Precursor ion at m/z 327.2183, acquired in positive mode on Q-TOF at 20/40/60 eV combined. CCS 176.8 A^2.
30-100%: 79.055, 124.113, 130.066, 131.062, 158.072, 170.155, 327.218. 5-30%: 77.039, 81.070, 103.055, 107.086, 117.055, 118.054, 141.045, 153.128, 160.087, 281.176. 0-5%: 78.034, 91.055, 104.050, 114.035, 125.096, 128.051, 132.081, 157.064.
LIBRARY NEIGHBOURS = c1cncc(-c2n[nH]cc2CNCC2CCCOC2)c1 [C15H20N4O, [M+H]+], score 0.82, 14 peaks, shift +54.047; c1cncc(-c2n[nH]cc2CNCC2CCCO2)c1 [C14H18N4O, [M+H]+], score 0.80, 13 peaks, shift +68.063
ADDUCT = [M+H]+
FORMULA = C19H26N4O
SMILES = n1cccc(-c2n[nH]cc2CNC2CC(OCC)C23CCCC3)c1
